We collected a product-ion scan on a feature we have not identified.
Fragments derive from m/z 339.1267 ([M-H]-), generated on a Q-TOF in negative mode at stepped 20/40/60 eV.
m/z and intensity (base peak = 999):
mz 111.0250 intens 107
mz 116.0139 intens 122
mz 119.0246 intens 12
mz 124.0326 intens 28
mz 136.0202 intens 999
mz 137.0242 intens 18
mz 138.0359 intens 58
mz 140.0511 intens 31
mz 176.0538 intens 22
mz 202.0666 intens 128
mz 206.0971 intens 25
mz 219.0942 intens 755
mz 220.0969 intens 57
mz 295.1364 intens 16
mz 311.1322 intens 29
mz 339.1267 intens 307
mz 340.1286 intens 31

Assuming [M-H]-, subtracting the adduct gives 339.1267 + 1.0073 = 340.1340 Da for the neutral.
We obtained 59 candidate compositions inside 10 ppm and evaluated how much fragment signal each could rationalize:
C19H21N2O2P -0.3 ppm, 95%
C11H17FN10S -0.8 ppm, 96%
C18H17FN4O2 +1.2 ppm, 99%
C18H20N4OS -5.3 ppm, 95%
C11H14F2N10O +5.8 ppm, 97%
The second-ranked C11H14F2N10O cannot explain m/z 295.1364, whereas C18H17FN4O2 assigns it as C17H16FN4-.
Of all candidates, C18H17FN4O2 explains the product ions best (+1.2 ppm, RDBE 12).
Sub-formulas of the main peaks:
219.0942 C12H12FN2O-, loss of C6H4N2O
140.0511 C10H6N-, loss of C8H10FN3O2
138.0359 C7H5FNO-, loss of C11H11N3O
136.0202 C7H3FNO-, loss of C11H13N3O
116.0139 C7H2NO-, loss of C11H14FN3O
Annotation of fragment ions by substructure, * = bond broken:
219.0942 *N1CCC(c2noc3cc(F)ccc23)CC1
138.0359 *c1noc2cc(F)ccc12
136.0202 *c1noc2cc(F)ccc12
116.0139 *c1ccc2c(*)noc2c1
Annotation: O=C(Cc1cncnc1)N1CCC(c2noc3cc(F)ccc23)CC1, C18H17FN4O2
Positional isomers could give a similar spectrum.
